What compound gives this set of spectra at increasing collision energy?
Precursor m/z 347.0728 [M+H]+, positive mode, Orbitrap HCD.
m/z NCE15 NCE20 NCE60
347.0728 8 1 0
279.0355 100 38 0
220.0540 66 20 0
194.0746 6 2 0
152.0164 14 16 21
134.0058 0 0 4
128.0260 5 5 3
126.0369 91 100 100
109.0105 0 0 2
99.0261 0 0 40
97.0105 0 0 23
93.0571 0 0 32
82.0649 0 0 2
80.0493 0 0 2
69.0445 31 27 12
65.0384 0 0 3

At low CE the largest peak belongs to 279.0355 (C13H12ClN2OS+); by high CE, 126.0369 (C6H8NS+) is largest.
Can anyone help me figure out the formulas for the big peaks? 279.0355 C13H12ClN2OS+, 220.0540 C10H10N3OS+, 152.0164 C7H6NOS+, 126.0369 C6H8NS+, 99.0261 C5H7S+, 97.0105 C5H5S+, 93.0571 C6H7N+, 69.0445 C3H5N2+. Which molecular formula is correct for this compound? C16H15ClN4OS. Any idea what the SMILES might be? c1ccn(C(CNC(=O)Nc2ccccc2Cl)c2ccsc2)n1.
